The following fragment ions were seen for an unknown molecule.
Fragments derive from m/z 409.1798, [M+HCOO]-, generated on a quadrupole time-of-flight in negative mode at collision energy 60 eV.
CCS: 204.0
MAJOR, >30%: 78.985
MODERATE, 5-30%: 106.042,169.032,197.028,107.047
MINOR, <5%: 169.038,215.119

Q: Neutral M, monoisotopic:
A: 364.1821
Q: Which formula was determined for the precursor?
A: C20H29N2O5S-
Q: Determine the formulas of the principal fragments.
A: 197.028 C9H9O3S-, 169.032 C8H9O2S-, 78.985 CH3O2S-
Q: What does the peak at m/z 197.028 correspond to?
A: C9H9O3S-
Q: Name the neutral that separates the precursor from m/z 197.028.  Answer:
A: C11H20N2O2
Q: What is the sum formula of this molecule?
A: C19H28N2O3S
Q: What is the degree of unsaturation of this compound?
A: 7
Q: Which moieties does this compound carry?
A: amide, tertiary amine, benzene ring, piperidine
Q: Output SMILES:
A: Cc1ccc(C(=O)NC2CCN(C3CCCC3)CC2)cc1S(C)(=O)=O
Q: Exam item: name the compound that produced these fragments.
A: N-(1-cyclopentylpiperidin-4-yl)-3-methanesulfonyl-4-methylbenzamide
